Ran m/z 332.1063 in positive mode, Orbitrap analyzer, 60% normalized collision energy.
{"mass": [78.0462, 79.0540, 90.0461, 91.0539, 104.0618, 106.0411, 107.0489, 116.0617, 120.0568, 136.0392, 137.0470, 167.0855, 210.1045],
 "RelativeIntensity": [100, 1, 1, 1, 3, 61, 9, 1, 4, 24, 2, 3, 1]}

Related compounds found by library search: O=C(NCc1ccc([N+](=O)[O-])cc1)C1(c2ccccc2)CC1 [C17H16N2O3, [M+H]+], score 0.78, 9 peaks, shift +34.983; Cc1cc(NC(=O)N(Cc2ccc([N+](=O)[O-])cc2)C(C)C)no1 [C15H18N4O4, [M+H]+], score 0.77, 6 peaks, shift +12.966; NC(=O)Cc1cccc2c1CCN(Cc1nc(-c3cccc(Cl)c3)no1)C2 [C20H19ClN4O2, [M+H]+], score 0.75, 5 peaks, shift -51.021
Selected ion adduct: [M+H]+
Possible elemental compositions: C16H17N3O3S (-0.1 ppm), C16H14F5NO (-1.6 ppm), C11H24Cl2N3O2P (+2.1 ppm), C11H20F3N3OS2 (-2.9 ppm); 33 CHNOPSFCl formulas within 5 ppm
Formula: C16H17N3O3S
Which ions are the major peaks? 167.0855 C13H11+, 136.0392 C7H6NO2+, 120.0568 C8H8O+, 107.0489 C7H7O+, 78.0462 C6H6+
Key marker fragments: 107.0489 = hydroxybenzyl
What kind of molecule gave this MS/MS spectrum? Benzene and substituted derivatives / Nitrobenzenes
Give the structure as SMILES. N=C(N)SCCc1ccc(OCc2ccc([N+](=O)[O-])cc2)cc1
